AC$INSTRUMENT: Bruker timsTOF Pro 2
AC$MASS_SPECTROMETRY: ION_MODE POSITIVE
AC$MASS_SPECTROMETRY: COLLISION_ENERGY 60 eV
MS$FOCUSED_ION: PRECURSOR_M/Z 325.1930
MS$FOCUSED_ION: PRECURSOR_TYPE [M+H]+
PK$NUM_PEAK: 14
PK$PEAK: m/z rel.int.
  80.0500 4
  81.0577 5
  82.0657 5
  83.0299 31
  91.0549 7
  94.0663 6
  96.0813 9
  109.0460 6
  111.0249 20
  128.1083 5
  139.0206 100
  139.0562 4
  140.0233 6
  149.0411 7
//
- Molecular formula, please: C17H25FN2O3
- Which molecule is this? 2-ethoxy-3-fluoro-N-{[(2S,4S)-4-methoxy-1-methylpyrrolidin-2-yl]methyl}-N-methylbenzamide
- SMILES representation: CCOc1c(F)cccc1C(=O)N(C)CC1CC(OC)CN1C
